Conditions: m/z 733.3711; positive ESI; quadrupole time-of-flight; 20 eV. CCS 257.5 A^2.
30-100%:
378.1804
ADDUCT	[2M+Na]+
FORMULA	C20H25N3O3
